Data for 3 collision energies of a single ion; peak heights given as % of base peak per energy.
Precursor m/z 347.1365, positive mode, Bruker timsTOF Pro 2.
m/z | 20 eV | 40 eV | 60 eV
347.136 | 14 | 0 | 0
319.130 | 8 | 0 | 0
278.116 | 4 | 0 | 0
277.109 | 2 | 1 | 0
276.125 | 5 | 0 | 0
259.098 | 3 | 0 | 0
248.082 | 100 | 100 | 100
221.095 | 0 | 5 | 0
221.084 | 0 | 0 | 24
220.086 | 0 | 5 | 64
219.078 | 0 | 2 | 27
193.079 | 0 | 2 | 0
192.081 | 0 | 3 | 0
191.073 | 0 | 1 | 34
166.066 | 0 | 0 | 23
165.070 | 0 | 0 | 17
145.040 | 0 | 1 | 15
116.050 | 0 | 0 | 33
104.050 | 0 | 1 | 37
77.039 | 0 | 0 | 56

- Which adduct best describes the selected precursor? [M+H]+
- Can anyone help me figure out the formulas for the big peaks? 248.082 C15H10N3O+, 220.086 C14H10N3+, 77.039 C6H5+
- Top-ranked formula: C17H14N8O
- Which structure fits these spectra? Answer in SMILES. O=C(NCc1nnn[nH]1)c1cn(-c2ccccc2)nc1-c1cccnc1
- Putative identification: 1-phenyl-3-(pyridin-3-yl)-N-[(1H-1,2,3,4-tetrazol-5-yl)methyl]-1H-pyrazole-4-carboxamide
